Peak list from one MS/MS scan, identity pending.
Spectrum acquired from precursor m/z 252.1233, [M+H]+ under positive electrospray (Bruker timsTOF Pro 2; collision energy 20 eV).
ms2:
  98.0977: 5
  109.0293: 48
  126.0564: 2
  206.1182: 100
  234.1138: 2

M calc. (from [M+H]+): 252.1233 - 1.0073 = 251.1160 Da
The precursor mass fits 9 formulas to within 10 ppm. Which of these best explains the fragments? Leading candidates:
C13H17NO4 +1.1 ppm, 100%
C10H18FNO5 -3.5 ppm, 68%
C7H18N5O3P +5.2 ppm, 69%
C11H14FN5O -8.8 ppm, 99%
Tie-break: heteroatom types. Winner C13H17NO4 (+1.1 ppm, RDBE 6); runner-up C11H14FN5O needs more element kinds.
With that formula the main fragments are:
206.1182 C12H16NO2+, loss of formic acid (or H2O + CO) (CH2O2)
109.0293 C6H5O2+, loss of C7H13NO2
98.0977 C6H12N+, loss of C7H6O4
Correct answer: Cc1ccc(C(=O)NC2(C(=O)O)CCCCC2)o1 with formula C13H17NO4
